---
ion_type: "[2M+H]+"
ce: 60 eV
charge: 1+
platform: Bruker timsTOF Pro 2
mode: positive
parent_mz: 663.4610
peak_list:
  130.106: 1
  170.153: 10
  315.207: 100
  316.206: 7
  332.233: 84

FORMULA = C19H29N3O2
SMILES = NC(=O)c1ccc(N2CCN(CCCC3CCOCC3)CC2)cc1
